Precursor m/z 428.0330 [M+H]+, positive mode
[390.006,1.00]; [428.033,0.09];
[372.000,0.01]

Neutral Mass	427.0256
Formula	C16H13BrF3N5O
Smiles	N#CCNC(=O)c1nn2c(c1Br)NC(c1ccccc1)CC2C(F)(F)F
Instrument	Orbitrap ID-X
Collision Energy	NCE 20%
